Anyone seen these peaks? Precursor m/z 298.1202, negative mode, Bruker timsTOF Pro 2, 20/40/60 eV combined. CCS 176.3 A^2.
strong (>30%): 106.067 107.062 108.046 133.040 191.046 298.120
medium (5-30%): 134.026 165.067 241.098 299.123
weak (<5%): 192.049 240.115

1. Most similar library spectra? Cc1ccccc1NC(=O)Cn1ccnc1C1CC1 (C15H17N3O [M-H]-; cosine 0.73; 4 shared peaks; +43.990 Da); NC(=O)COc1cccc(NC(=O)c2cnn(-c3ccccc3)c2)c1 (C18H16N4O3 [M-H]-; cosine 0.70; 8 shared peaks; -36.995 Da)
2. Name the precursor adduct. [M-H]-
3. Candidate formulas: C11H20F3N3OS (-1.5 ppm), C16H17N3O3 (+1.6 ppm), C14H19F2N3S (+2.3 ppm), C11H23FNO5P (-7.7 ppm); 32 CHNOPSFCl formulas within 10 ppm
4. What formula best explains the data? C16H17N3O3
5. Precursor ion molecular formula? C16H16N3O3-
6. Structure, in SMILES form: NC(=O)COc1cccc(NC(=O)c2cc[nH]c2C2CC2)c1
